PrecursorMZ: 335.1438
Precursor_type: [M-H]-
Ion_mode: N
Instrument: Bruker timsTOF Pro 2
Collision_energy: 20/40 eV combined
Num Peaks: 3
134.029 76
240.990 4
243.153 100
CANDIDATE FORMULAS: C17H24N2O3S (+0.9 ppm), C15H26FO5P (+2.6 ppm), C12H19F3N6O2 (-3.2 ppm), C12H25ClN6OS (+3.5 ppm), C22H21FO2 (-4.4 ppm); 50 CHNOPSFCl formulas within 10 ppm
FORMULA: C17H24N2O3S
SMILES: C1Cc2ccccc2C(C)(CNC(=O)N2CCS(=O)(=O)CC2)C1
NAME: N-[(1-methyl-1,2,3,4-tetrahydronaphthalen-1-yl)methyl]-1,1-dioxo-1lambda6-thiomorpholine-4-carboxamide
